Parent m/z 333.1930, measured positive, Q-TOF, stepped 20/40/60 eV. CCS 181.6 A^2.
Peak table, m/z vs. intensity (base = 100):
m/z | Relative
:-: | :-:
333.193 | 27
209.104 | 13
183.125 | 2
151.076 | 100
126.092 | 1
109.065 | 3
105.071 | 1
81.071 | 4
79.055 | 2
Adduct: [M+H]+
Formula: C17H24N4O3
Smiles: COC1CN(C(=O)c2cc(C(C)C)oc2C)CC1c1cn(C)nn1
